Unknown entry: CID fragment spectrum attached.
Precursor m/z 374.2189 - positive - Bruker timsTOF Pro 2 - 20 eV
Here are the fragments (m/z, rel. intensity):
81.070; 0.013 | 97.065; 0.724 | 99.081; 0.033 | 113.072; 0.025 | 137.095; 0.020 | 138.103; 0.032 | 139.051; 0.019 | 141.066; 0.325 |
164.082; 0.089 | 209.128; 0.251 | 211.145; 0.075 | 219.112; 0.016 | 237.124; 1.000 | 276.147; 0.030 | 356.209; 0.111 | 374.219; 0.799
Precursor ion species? [M+H]+
What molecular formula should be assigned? C19H27N5O3
Candidate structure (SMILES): Cc1cc(CNC(=O)c2c(C)nn(C)c2OCC2CCCCO2)nc(C)n1
